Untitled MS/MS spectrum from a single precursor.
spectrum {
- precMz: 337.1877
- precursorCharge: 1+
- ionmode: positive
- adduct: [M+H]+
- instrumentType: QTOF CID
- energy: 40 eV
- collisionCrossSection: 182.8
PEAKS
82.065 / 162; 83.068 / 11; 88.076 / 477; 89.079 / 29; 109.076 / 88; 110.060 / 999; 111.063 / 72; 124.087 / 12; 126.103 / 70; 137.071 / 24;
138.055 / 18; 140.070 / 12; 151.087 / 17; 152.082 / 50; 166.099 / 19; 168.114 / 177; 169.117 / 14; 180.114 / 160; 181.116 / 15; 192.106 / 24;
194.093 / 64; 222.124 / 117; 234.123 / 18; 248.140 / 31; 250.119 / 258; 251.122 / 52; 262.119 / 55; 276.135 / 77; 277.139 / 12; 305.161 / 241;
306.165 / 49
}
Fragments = 305.161 C15H21N4O3+; 250.119 C12H16N3O3+; 168.114 C8H14N3O+; 110.060 C6H8NO+; 88.076 C4H10NO+
Formula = C16H24N4O4
Rdbe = 7
Name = 1-(2-methoxyethyl)-4-[4-(5-methyl-1,2,4-oxadiazol-3-yl)piperidine-1-carbonyl]pyrrolidin-2-one
Smiles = C1CC(c2noc(C)n2)CCN1C(=O)C1CC(=O)N(CCOC)C1
